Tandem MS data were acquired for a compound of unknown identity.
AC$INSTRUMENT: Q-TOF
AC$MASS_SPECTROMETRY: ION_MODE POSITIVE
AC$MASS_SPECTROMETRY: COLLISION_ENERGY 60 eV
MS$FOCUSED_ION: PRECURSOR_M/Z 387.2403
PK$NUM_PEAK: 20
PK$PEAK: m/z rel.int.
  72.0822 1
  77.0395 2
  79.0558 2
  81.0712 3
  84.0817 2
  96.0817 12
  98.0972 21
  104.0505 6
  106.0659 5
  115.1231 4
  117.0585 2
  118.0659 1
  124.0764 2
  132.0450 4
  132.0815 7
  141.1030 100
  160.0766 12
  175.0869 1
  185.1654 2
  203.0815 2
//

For [M+H]+ the neutral molecule weighs 387.2403 - 1.0073 = 386.2330.
At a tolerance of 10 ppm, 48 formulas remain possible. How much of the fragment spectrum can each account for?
C21H30N4O3 +3.2 ppm, 100%
C19H27FN8 -3.2 ppm, 100%
C15H31N8O2P +5.9 ppm, 100%
Fragment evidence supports C21H30N4O3 and C19H27FN8 equally; accepted formula C21H30N4O3 at +3.2 ppm with RDBE 9.
Fragment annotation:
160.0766 C10H10NO+, loss of C11H21N3O2
141.1030 C7H13N2O+, loss of C14H18N2O2
132.0815 C9H10N+, loss of C12H21N3O3
98.0972 C6H12N+, loss of C15H19N3O3
96.0817 C6H10N+, loss of C15H21N3O3
Result: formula C21H30N4O3, SMILES CC(C)C(=O)NCC1CCCN(C(=O)NC2CCN(c3ccccc3)C2=O)C1
